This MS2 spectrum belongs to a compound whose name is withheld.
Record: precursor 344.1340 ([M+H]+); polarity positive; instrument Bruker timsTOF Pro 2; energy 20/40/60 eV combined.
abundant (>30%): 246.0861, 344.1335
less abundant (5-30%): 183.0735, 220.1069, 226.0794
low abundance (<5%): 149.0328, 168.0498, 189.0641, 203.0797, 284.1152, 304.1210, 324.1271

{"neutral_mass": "343.1256", "precursor_ion": "C14H17F3N5O2+", "fragments": "304.1210 C14H15FN5O2+; 284.1152 C14H14N5O2+; 246.0861 C10H11F3N3O+; 203.0797 C9H10F3N2+; 189.0641 C8H8F3N2+; 149.0328 C5H4F3N2+", "formula": "C14H16F3N5O2", "rdbe": "8", "groups": "urea; imidazole; trifluoromethyl", "smiles": "Cc1cc(NC(=O)NCC2CCc3nc(C(F)(F)F)cn3C2)no1"}
